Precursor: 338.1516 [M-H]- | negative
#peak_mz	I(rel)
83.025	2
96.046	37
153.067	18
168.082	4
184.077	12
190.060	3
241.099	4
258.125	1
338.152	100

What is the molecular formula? C19H21N3O3. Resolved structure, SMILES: O=C(CCCc1c[nH]c2ccccc12)NCC(=O)NCc1ccco1. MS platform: Orbitrap ID-X. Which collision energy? NCE 20.
